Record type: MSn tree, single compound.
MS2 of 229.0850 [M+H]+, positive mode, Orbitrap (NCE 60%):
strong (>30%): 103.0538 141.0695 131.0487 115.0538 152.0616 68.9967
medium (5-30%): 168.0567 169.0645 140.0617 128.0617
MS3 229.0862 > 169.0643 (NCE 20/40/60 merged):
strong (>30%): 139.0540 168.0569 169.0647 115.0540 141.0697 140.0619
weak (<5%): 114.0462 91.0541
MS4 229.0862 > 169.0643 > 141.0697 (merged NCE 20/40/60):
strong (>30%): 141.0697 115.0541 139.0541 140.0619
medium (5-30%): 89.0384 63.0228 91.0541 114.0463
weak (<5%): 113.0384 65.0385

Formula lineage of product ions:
C14H13O3+ -(C2H4O2)-> C12H9O+ -(CO)-> C11H9+
Q: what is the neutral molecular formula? C14H12O3. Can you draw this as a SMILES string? C(=Cc1ccccc1)c1cc(OC)cc(=O)o1. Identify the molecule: Desmethoxyyangonin.
